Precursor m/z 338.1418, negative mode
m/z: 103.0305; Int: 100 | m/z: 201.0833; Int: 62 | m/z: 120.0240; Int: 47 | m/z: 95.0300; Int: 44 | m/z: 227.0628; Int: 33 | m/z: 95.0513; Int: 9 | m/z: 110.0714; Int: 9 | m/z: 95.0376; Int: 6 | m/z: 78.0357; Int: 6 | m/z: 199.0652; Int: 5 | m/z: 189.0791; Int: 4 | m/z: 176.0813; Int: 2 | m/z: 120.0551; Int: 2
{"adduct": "[M-H]-", "neutral_mass": "339.1495", "formula": "C18H18FN5O", "smiles": "Cc1nn(C)cc1NC(=O)NC(c1cccc(F)c1)c1ccccn1", "instrument": "Bruker timsTOF Pro 2", "collision_energy": "40 eV", "ccs": "184.7"}
